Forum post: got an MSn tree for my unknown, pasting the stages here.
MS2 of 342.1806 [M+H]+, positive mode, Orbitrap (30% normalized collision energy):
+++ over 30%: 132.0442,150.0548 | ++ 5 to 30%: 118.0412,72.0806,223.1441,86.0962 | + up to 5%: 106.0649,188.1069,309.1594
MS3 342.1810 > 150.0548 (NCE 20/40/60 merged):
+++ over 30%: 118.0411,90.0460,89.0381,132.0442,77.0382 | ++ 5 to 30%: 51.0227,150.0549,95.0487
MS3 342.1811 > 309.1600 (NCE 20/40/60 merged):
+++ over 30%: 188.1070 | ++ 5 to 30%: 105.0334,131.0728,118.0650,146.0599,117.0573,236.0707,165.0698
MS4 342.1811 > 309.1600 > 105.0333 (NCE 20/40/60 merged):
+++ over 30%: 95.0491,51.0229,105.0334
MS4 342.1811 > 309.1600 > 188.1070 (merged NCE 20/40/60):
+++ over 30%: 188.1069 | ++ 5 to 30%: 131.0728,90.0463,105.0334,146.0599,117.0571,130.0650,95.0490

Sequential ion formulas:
C19H24N3O3+ -(C11H16N2O)-> C8H8NO2+
C19H24N3O3+ -(H3NO)-> C19H21N2O2+ -(C12H16N2O)-> C7H5O+
C19H24N3O3+ -(H3NO)-> C19H21N2O2+ -(C7H7NO)-> C12H14NO+
{"formula": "C19H23N3O3", "class": "N-phenylureas", "name": "Nexturastat A", "smiles": "CCCCN(Cc1ccc(C(=O)NO)cc1)C(=O)Nc1ccccc1"}
